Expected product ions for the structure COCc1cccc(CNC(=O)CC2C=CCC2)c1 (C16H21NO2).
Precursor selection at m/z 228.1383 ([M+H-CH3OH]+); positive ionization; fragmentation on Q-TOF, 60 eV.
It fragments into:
strong (>30%): 77.0400 [C6H5+] 79.0558 [C6H7+] 103.0549 [C8H7+] 105.0708 [C8H9+]
medium (5-30%): 128.0626
weak (<5%): 81.0711 [C6H9+] 102.0472 [C8H6+] 152.0621 153.0680
CCS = 156.5
